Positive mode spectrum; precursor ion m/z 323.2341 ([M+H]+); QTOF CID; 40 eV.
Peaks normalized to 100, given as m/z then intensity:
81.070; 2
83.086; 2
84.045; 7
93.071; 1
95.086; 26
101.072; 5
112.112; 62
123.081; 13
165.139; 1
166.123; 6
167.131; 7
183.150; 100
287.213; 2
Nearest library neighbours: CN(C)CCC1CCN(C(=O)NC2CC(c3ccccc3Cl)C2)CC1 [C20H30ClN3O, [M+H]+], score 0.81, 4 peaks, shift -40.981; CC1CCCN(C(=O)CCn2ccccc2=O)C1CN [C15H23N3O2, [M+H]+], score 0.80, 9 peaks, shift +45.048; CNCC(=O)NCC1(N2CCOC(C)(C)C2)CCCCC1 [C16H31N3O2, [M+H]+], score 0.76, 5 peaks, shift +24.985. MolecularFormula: C18H30N2O3. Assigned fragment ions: 183.150 C10H19N2O+; 167.131 C10H17NO+; 123.081 C8H11O+; 112.112 C7H14N+; 95.086 C7H11+. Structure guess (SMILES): O=C(CC1(O)CCCCC1)NC1CCN(C2CCCCC2)C1=O. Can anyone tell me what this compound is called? N-(1-cyclohexyl-2-oxopyrrolidin-3-yl)-2-(1-hydroxycyclohexyl)acetamide.
